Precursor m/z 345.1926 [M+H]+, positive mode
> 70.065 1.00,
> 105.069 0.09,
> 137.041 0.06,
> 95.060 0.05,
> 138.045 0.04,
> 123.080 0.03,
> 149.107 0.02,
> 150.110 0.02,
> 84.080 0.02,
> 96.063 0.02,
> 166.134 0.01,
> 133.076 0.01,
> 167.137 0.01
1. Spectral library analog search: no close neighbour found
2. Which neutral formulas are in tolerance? C11H30ClN6O2P (-0.9 ppm), C18H24N4O3 (+1.4 ppm), C15H25FN4O4 (-1.9 ppm), C14H29FO8 (+2.0 ppm), C16H26F2N4S (+2.0 ppm); 20 CHNOPSFCl formulas within 5 ppm
3. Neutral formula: C18H24N4O3
4. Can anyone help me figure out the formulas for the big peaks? 95.060 C5H7N2+; 70.065 C4H8N+
5. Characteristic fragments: 70.065 = pyrrolinium (proline/pyrrolidine immonium)
6. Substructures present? methoxy; urea; benzene ring; pyrrolidine
7. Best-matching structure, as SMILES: COc1ccccc1-c1noc(C2CCCN2C(=O)NCC(C)C)n1
8. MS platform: Orbitrap ID-X
9. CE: NCE 60
